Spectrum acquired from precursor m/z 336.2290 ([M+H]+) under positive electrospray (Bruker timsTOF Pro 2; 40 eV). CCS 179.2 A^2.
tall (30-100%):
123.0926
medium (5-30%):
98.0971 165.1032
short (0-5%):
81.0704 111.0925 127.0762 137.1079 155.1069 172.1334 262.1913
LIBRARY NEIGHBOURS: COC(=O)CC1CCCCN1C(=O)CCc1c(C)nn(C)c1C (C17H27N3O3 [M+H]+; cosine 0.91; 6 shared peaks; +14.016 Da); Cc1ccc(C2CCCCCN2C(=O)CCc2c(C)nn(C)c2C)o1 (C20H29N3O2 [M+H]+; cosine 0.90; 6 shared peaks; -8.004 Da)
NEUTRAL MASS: 335.2209
FORMULA: C18H29N3O3
PRECURSOR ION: C18H30N3O3+
SMILES: CCOC(=O)C1(NC(=O)CCc2c(C)nn(C)c2C)CCCCC1
